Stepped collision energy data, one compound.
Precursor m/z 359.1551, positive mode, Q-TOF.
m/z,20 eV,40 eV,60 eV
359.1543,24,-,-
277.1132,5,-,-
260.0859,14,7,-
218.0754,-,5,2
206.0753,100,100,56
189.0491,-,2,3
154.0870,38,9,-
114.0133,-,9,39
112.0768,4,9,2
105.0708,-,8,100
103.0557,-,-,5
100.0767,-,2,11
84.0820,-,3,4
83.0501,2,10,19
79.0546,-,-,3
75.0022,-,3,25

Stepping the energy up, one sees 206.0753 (C10H12N3S+) lose its lead to 105.0708 (C8H9+).
Question: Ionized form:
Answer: [M+H]+
Question: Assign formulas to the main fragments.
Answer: 260.0859 C13H14N3OS+, 206.0753 C10H12N3S+, 154.0870 C8H12NO2+, 114.0133 C3H4N3S+, 105.0708 C8H9+, 100.0767 C5H10NO+, 83.0501 C5H7O+
Question: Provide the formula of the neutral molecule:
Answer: C18H22N4O2S
Question: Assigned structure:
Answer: Cc1ccc(Cc2nnc(NC(=O)CCNC(=O)C3CCC3)s2)cc1
